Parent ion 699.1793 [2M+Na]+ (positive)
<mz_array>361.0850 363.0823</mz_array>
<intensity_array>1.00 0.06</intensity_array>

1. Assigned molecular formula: C15H16ClFN4O2
2. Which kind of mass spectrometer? Bruker timsTOF Pro 2
3. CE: stepped 20/40/60 eV
4. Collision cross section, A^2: 251.8
